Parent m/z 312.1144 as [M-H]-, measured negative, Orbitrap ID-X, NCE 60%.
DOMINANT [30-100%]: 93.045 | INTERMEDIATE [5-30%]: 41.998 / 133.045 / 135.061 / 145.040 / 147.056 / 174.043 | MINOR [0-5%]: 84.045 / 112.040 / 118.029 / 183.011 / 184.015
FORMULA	C17H16FN3O2
SMILES	CN1C(=O)CC(C(=O)Nc2ccncc2)C1c1ccc(F)cc1
